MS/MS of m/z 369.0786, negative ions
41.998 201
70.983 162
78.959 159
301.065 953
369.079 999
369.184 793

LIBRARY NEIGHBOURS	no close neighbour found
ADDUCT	[M+Cl]-
CANDIDATE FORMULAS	C15H18N4O3S (-2.3 ppm), C15H15F5N2O (-3.8 ppm), C11H21ClF2N2O5 (-4.5 ppm); 37 CHNOPSFCl formulas within 5 ppm
FORMULA	C15H18N4O3S
DIAGNOSTIC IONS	41.998 = cyanate
RDBE	9
SMILES	CCn1cc(S(=O)(=O)N2CCCc3c(C(N)=O)cccc32)cn1
INSTRUMENT	Orbitrap ID-X, MSn scans merged into one pseudo-MS2
COLLISION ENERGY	stepped or merged NCE 15/20/40/60
